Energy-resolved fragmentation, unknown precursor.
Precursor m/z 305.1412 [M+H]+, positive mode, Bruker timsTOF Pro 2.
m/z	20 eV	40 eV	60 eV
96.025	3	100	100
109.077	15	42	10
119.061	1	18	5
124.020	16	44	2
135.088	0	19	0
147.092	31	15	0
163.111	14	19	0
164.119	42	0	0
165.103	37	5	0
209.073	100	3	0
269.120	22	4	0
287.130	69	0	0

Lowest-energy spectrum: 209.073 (C10H10FN2O2+) on top. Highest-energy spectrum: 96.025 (C5H3FN+) on top.
Formula	C15H17FN4O2
Smiles	n1(CC)cc(C2OCCC2NC(=O)c2ccc(F)cn2)cn1
